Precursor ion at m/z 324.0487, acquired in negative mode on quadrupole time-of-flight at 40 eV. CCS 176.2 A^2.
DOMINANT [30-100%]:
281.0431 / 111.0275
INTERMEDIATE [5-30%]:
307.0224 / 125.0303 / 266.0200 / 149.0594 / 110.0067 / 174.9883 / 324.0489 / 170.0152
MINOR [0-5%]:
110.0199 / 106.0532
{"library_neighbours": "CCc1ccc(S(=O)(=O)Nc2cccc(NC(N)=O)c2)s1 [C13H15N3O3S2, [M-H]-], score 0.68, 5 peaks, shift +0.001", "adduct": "[M-H]-", "formula": "C13H15N3O3S2", "fragments": "307.0224 C13H11N2O3S2-; 281.0431 C12H13N2O2S2-; 266.0200 C11H10N2O2S2-; 111.0275 C6H7S-; 110.0067 C5H4NS-", "smiles": "CCc1ccc(S(=O)(=O)Nc2ccc(NC(N)=O)cc2)s1"}
